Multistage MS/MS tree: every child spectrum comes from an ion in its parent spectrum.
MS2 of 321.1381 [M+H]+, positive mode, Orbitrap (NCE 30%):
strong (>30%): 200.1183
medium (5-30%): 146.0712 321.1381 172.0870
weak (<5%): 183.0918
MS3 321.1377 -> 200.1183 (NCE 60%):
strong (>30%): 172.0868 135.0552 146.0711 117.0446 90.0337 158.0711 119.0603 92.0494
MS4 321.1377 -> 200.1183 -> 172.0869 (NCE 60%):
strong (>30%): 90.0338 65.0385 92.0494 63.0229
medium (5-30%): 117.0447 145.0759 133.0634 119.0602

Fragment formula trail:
C15H21N4O2S+ -(C3H7NO2S)-> C12H14N3+ -(C2H4)-> C10H10N3+
Formula: C15H20N4O2S
Smiles: Cc1ccc(C#N)c(N2CCCC(NS(=O)(=O)C3CC3)C2)n1
